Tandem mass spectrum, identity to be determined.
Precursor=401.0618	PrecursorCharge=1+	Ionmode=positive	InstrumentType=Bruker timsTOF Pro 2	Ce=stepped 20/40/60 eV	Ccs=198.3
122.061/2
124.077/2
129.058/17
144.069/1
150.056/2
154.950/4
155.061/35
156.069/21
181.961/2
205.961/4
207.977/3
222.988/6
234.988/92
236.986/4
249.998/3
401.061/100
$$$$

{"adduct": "[M+H]+", "precursor_ion": "C18H18BrN4O2+", "formula": "C18H17BrN4O2", "groups": "amide; benzene ring; pyrazole; aryl bromide", "smiles": "O=C(NCc1cnn(-c2ccc(Br)cc2)c1)c1onc2c1CCCC2", "name": "N-{[1-(4-bromophenyl)-1H-pyrazol-4-yl]methyl}-4,5,6,7-tetrahydro-2,1-benzoxazole-3-carboxamide"}
